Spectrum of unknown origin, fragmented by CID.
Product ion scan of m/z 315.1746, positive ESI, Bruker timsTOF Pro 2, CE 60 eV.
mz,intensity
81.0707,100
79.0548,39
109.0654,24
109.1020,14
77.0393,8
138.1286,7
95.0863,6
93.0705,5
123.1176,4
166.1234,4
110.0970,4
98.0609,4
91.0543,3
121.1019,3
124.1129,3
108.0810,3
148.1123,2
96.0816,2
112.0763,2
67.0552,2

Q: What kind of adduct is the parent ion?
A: [M+H]+
Q: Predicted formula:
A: C15H26N2O3S
Q: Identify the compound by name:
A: N-[(1,1-dioxo-1lambda6-thiolan-2-yl)methyl]-3-methyl-octahydro-1H-indole-1-carboxamide
Q: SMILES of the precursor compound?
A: CC1CN(C(=O)NCC2CCCS2(=O)=O)C2CCCCC12
